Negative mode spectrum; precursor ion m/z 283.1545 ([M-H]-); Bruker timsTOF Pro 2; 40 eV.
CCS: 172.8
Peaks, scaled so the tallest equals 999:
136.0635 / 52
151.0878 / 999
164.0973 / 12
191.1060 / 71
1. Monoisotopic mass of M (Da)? 284.1637
2. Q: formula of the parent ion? C16H19N4O-
3. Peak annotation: 191.1060 C10H13N3O-, 151.0878 C8H11N2O-, 136.0635 C7H8N2O-
4. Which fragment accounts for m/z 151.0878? C8H11N2O-
5. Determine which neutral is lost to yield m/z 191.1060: C6H6N
6. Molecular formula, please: C16H20N4O
7. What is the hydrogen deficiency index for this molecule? 9
8. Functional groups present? phenol, nitrile, pyridine, pyrazole
9. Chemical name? 3-{3-tert-butyl-5-hydroxy-1-[(pyridin-3-yl)methyl]-1H-pyrazol-4-yl}propanenitrile
10. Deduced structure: CC(C)(C)c1nn(Cc2cccnc2)c(O)c1CCC#N
